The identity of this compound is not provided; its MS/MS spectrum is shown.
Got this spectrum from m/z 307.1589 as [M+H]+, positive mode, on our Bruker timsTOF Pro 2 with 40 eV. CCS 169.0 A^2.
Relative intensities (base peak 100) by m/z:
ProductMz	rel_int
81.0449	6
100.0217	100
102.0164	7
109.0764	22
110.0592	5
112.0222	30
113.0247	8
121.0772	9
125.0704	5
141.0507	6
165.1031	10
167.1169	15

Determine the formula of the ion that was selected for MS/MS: C15H23N4OS+. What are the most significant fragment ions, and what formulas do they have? 112.0222 C5H6NS+; 109.0764 C6H9N2+; 100.0217 C4H6NS+. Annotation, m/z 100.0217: C4H6NS+. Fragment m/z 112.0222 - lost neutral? C10H17N3O. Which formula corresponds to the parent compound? C15H22N4OS. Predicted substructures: secondary amine; pyrazole; thiazole. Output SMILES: n1(CC)cc(C2OCCC2CNCc2scnc2C)cn1.
